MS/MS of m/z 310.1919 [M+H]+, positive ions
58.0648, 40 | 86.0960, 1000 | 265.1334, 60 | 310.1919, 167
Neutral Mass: 309.1841
Formula: C19H23N3O
Rdbe: 10
Smiles: CN(C)CCCOc1nn(Cc2ccccc2)c2ccccc12
Name: Benzydamine
Instrument: Orbitrap ID-X
Collision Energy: 20% (normalized)
